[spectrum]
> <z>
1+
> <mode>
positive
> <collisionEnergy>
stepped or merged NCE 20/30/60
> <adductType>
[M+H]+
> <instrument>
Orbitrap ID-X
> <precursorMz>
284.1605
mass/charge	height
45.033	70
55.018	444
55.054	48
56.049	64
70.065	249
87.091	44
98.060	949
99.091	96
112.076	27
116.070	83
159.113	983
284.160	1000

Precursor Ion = C13H22N3O4+
Fragments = 159.113 C7H15N2O2+, 98.060 C5H8NO+, 55.018 C3H3O+
Formula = C13H21N3O4
Rdbe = 5
Groups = amide, lactam, methoxy, piperazine
Smiles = COCC(=O)N1CCN(C(=O)C2CCCC(=O)N2)CC1
